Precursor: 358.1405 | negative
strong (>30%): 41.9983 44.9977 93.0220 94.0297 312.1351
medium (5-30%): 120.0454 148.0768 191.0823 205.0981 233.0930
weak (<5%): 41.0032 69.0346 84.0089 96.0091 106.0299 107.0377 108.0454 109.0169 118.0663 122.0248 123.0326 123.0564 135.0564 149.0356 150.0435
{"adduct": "[M+HCOO]-", "candidate_formulas": "C17H19N3O3 (-1.1 ppm), C13H23F3NO2P (+1.4 ppm), C12H22F3N3OS (-4.1 ppm); 18 CHNOPSFCl formulas within 5 ppm", "formula": "C17H19N3O3", "fragments": "312.1351 C17H18N3O3-, 148.0768 C9H10NO-, 94.0297 C5H4NO-, 93.0220 C5H3NO-, 41.9983 CNO-", "neutral_losses": "CH2O2 (formic acid from the adduct) to 312.1351", "smiles": "O=C(NCC(O)c1ccccn1)c1ccnc(OCC2CC2)c1", "instrument": "Orbitrap ID-X, MSn scans merged into one pseudo-MS2", "collision_energy": "merged NCE 15/20/40/60"}
